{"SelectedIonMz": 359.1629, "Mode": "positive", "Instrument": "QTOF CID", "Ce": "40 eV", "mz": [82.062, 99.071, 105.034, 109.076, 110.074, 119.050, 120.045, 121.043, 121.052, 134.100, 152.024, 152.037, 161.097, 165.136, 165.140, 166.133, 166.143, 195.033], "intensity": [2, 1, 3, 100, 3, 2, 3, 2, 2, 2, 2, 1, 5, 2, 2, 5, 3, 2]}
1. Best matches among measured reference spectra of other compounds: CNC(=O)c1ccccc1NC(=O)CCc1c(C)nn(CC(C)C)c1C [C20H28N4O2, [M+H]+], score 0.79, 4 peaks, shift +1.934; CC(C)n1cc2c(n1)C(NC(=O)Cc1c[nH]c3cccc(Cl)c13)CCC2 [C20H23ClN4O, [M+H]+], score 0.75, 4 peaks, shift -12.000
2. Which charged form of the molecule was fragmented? [M+Na]+
3. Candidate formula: C15H24N6OS
4. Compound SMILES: CCc1nnc(NC(=O)NC(C)c2cn(C(C)(C)C)nc2C)s1
